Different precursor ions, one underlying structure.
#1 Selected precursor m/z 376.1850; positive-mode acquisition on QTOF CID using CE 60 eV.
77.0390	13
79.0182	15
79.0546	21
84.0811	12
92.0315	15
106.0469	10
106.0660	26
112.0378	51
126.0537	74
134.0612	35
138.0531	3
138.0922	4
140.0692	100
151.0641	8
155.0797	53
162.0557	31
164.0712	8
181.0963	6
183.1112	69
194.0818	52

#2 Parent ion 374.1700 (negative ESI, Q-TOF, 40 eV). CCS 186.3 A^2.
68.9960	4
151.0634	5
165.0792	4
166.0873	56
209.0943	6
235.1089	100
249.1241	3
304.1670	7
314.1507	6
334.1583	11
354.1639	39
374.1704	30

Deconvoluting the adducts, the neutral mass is 375.1777 from 376.1850 as [M+H]+, 375.1773 from 374.1700 as [M-H]-.
- Which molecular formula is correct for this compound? C17H24F3N3O3
- Annotate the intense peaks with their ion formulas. from the [M-H]- precursor, 354.1639 C17H22F2N3O3-, 334.1583 C17H21FN3O3-, 304.1670 C16H22N3O3-, 235.1089 C12H15N2O3-, 166.0873 C9H12NO2-
- Suggested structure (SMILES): [nH]1c(CC)c(C(=O)OC)c(C)c1C(=O)N1CCCN(CC(F)(F)F)CC1
- State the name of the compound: methyl 2-ethyl-4-methyl-5-[4-(2,2,2-trifluoroethyl)-1,4-diazepane-1-carbonyl]-1H-pyrrole-3-carboxylate
